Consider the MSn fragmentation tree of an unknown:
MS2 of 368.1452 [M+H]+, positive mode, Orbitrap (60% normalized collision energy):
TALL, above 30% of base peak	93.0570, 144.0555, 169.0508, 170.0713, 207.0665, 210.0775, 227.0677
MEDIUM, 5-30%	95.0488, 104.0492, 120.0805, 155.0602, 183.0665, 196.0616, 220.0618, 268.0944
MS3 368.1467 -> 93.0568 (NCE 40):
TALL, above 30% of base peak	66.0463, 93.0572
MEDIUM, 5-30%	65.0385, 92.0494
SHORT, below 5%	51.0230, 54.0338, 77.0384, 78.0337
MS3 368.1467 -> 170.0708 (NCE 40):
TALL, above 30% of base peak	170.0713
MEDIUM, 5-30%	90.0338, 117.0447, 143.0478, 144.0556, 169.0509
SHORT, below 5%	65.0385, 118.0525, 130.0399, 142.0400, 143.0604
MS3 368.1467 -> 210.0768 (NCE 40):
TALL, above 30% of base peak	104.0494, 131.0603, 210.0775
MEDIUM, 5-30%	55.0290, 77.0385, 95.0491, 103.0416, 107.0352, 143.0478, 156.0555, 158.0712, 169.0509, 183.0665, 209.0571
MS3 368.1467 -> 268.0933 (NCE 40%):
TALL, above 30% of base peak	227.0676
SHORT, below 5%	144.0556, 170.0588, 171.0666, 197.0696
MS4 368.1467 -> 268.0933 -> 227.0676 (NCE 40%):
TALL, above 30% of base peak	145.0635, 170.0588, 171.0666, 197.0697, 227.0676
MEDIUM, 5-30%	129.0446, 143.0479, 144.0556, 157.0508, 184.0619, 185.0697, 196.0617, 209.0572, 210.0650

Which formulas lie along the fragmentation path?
C17H18N7O3+ -(C11H11N6O3)-> C6H7N+
C17H18N7O3+ -(C5H8O2)-> C12H10N7O+ -(C2H3N)-> C10H7N6O+
Formula: C17H17N7O3
Smiles: CCOC(=O)Cc1nnc2c(N(CC)c3ccccc3)nc3nonc3n12
